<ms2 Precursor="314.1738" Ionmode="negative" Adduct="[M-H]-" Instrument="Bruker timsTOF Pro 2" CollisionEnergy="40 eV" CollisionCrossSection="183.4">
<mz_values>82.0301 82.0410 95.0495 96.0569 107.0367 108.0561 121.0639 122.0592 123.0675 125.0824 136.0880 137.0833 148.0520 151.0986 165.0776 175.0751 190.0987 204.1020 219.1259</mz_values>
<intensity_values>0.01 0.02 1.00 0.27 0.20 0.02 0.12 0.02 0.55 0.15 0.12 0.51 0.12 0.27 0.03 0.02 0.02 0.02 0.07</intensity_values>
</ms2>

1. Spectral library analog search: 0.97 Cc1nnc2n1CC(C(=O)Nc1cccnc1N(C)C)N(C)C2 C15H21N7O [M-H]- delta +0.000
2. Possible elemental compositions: C15H21N7O (+1.0 ppm), C15H29N3S2 (+2.5 ppm), C13H26N5O2P (-4.2 ppm), C17H30ClNS (+7.4 ppm), C12H25N7OS (-9.7 ppm); 21 CHNOPSFCl formulas within 10 ppm
3. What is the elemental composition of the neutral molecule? C15H21N7O
4. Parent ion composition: C15H20N7O-
5. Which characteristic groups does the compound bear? amide; tertiary amine; pyridine
6. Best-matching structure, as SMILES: CN(C)c1ccc(NC(=O)C2Cn3c(C)nnc3CN2C)cn1
